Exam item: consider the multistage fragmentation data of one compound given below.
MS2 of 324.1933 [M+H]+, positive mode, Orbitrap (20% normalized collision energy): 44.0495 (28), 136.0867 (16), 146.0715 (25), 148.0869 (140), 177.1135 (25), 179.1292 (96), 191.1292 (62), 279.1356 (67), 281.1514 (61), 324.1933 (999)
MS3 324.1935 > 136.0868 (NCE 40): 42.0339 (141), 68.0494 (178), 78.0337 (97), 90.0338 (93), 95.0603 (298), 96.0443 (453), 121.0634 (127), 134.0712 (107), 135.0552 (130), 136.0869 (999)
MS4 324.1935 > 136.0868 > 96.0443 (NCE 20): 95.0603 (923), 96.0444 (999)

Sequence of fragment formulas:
C17H22N7+ -(C10H12N4)-> C7H10N3+
{"formula": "C17H21N7", "smiles": "Cc1nc(C2CN(C)CC23CN(c2ccc(C#N)c(C)n2)C3)n[nH]1", "name": "2-methyl-6-[6-methyl-8-(5-methyl-4H-1,2,4-triazol-3-yl)-2,6-diazaspiro[3.4]octan-2-yl]pyridine-3-carbonitrile"}
